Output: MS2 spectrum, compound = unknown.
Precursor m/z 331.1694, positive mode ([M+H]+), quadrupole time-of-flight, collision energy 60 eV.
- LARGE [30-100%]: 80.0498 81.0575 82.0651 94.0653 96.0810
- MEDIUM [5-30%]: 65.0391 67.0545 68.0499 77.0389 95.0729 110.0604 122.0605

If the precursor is [M+H]+, then M = 331.1694 - 1.0073 = 330.1621 Da.
Formula: C15H26N2O4S, +2.4 ppm, RDBE 4 (one of 47 candidates at 10 ppm).
Working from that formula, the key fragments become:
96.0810 C6H10N+, loss of C9H17NO4S
94.0653 C6H8N+, loss of C9H19NO4S
82.0651 C5H8N+, loss of C10H19NO4S
81.0575 C5H7N+, loss of C10H20NO4S
80.0498 C5H6N+, loss of C10H21NO4S
68.0499 C4H6N+, loss of C11H21NO4S
67.0545 C5H7+, loss of C10H20N2O4S
Hence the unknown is CCOC1(CS(=O)(=O)NC(C)Cc2c(C)noc2C)CCC1, corresponding to C15H26N2O4S.
